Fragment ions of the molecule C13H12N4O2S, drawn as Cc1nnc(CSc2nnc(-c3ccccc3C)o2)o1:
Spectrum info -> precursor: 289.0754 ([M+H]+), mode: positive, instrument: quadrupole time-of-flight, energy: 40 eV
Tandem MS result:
83.024 187
87.002 182
91.054 371
98.048 999
100.051 209
101.017 218
116.050 333
117.058 438
118.065 207
119.050 688
129.012 173
161.071 108
Collision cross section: 165.8
